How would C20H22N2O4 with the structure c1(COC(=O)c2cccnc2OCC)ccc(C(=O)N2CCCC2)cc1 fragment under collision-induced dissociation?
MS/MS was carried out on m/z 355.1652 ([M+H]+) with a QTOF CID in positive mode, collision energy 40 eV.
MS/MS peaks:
70.066,57(C4H8N+)  91.055,651(C7H7+)  117.071,41  118.042,88(C8H6O+)
119.050,57(C8H7O+)  120.081,31(C8H10N+)  122.024,43(C6H4NO2+)  132.082,33(C9H10N+)
135.045,71(C8H7O2+)  145.065,34(C10H9O+)  146.061,32(C9H8NO+)  150.056,63(C8H8NO2+)
159.105,64(C11H13N+)  160.077,52(C10H10NO+)  160.113,1000(C11H14N+)  173.084,47(C11H11NO+)
187.100,37(C12H13NO+)  188.108,742(C12H14NO+)  206.118,163(C12H16NO2+)  234.150,43
